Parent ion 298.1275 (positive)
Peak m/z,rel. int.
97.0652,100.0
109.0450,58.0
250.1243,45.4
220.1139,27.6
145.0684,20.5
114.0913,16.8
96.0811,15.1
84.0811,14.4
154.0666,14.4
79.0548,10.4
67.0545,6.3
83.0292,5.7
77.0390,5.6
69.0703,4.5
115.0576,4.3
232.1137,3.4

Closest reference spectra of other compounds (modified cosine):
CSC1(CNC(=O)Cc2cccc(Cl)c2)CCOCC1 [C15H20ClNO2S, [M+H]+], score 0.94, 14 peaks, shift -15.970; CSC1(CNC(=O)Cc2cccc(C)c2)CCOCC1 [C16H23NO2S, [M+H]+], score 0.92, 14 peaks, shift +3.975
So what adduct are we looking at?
[M+H]+
Which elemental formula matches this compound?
C15H20FNO2S
Fragment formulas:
250.1243 C14H17FNO2+, 109.0450 C7H6F+, 97.0652 C6H9O+
What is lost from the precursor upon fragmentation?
CH4S (methanethiol) to 250.1243
Diagnostic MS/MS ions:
109.0450 = fluorobenzyl; 77.0390 = phenyl
Which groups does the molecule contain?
amide; thioether; benzene ring; aryl fluoride
Tentative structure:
CSC1(CNC(=O)Cc2ccccc2F)CCOCC1
Exam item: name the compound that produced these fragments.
2-(2-fluorophenyl)-N-{[4-(methylsulfanyl)oxan-4-yl]methyl}acetamide
Instrument:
Bruker timsTOF Pro 2
Which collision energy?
stepped 20/40/60 eV
CCS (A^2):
165.9
